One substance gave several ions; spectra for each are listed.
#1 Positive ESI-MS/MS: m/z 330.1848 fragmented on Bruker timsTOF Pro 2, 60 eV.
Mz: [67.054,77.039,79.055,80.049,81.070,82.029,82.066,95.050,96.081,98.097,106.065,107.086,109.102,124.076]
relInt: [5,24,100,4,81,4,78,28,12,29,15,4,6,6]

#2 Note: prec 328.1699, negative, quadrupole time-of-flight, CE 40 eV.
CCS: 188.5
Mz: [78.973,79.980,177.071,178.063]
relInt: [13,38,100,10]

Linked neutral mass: 329.1775 from 330.1848 as [M+H]+, 329.1772 from 328.1699 as [M-H]-
Molecular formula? C15H27N3O3S
Main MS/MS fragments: from the [M-H]- precursor, 79.980 H2NO2S-, 78.973 HNO2S-
Translate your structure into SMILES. NS(=O)(=O)CC1CCN(C(=O)NCC2(C3CC3)CCC2)CC1
